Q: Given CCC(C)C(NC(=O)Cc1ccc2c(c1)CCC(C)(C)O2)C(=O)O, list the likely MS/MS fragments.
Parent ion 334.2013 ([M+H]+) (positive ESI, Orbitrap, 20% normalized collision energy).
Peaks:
86.096 82
132.102 100
175.112 76
288.196 35
316.191 3
334.201 16
